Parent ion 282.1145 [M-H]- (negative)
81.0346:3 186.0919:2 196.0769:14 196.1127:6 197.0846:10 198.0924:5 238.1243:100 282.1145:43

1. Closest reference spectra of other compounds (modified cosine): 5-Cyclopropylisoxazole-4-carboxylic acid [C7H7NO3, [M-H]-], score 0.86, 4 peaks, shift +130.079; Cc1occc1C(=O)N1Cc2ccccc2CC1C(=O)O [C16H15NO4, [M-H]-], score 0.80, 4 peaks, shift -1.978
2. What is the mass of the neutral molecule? 283.1208
3. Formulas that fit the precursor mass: C10H17N7OS (+0.9 ppm), C17H17NO3 (+3.3 ppm), C15H19F2NS (+4.1 ppm), C11H19F2NO5 (-4.8 ppm), C10H14FN7O2 (+8.7 ppm); 24 CHNOPSFCl formulas within 10 ppm
4. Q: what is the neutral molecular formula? C17H17NO3
5. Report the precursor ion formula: C17H16NO3-
6. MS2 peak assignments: 238.1243 C16H16NO-, 198.0924 C13H12NO-, 197.0846 C13H11NO-, 196.1127 C14H14N-, 196.0769 C13H10NO-
7. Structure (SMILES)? OC(=O)c1coc(CN2CC3CC2(c2ccccc2)C3)c1
8. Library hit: 5-({1-phenyl-2-azabicyclo[2.1.1]hexan-2-yl}methyl)furan-3-carboxylic acid
9. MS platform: Bruker timsTOF Pro 2
10. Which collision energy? 20 eV
11. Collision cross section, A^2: 176.9
